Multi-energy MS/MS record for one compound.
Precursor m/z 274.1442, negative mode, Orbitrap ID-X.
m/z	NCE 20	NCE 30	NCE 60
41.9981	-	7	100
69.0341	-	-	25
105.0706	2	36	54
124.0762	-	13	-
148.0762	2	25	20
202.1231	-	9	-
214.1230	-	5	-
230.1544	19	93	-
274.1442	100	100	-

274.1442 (C16H20NO3-) is most intense at low collision energy but is overtaken by 41.9981 (CNO-) at high collision energy.
1. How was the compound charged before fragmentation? [M-H]-
2. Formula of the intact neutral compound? C16H21NO3
3. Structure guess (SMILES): C(=O)(c1cccc(C)c1C)N1CCC(CC(=O)O)CC1
